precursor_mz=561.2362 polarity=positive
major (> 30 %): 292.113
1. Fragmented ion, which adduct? [2M+Na]+
2. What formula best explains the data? C14H17F2NO2
3. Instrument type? Bruker timsTOF Pro 2
4. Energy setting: stepped 20/40/60 eV
5. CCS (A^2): 223.2
